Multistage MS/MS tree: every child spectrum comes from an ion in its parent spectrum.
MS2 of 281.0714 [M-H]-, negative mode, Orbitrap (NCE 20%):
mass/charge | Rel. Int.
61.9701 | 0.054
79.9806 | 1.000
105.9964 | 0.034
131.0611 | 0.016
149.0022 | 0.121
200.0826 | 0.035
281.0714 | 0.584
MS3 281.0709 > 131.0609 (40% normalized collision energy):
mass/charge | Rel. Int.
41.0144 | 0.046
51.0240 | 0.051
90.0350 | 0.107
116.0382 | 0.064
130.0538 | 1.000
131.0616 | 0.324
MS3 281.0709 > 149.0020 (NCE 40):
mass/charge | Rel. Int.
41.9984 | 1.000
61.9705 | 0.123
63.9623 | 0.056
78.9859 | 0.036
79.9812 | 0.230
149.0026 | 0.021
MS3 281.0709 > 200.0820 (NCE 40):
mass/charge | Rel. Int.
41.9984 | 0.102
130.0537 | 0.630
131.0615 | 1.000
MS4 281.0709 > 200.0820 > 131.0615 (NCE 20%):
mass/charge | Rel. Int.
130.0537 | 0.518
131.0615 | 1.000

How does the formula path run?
C11H13N4O3S- -(C3H6N2O3S)-> C8H7N2-
C11H13N4O3S- -(C8H8N2)-> C3H5N2O3S-
C11H13N4O3S- -(H3NO2S)-> C11H10N3O- -(C3H3NO)-> C8H7N2-
Formula	C11H14N4O3S
Smiles	Cc1c(C(=O)NCCS(N)(=O)=O)ccc2cncn12
